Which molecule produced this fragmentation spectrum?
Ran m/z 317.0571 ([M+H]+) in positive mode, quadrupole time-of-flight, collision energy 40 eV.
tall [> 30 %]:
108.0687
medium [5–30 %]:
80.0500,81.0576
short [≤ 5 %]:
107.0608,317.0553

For [M+H]+ the neutral molecule weighs 317.0571 - 1.0073 = 316.0498.
We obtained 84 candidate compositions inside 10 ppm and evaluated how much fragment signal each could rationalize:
C15H9FN2O5 +0.9 ppm, 100%
C12H14Cl2N4O2 +1.4 ppm, 100%
C13H11F3N2O2S +1.6 ppm, 100%
C16H13FN2S2 -1.9 ppm, 100%
C18H8N2O4 +4.5 ppm, 100%
The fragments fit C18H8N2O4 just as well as C13H11F3N2O2S, but the true formula is C13H11F3N2O2S (+1.6 ppm, RDBE 8).
Formulas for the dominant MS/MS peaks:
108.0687 C6H8N2+, loss of C7H4F3O2S
107.0608 C6H7N2+, loss of C7H5F3O2S
80.0500 C5H6N+, loss of C8H6F3NO2S
Fragments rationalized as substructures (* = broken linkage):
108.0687 *Nc1ccncc1C
107.0608 *Nc1ccncc1C
80.0500 *c1ccncc1*
Our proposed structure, Cc1cnccc1NS(=O)(=O)c1ccc(C(F)(F)F)cc1, matches the formula C13H11F3N2O2S.
